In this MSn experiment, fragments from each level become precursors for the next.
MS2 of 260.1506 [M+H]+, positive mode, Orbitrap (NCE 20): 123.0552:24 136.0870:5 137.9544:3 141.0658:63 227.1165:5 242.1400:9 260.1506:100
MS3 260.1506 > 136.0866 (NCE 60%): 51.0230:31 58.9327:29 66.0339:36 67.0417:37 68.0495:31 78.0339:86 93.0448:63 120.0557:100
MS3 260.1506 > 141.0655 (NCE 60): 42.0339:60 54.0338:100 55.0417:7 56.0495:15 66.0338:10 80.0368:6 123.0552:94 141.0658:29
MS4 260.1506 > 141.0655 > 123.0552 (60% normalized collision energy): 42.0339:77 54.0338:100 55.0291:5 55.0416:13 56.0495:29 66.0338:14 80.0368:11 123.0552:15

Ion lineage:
C13H18N5O+ -(C6H8N2O)-> C7H10N3+
Formula	C13H17N5O
Smiles	Cc1cc(C(=O)Nc2cccnc2N(C)C)nn1C
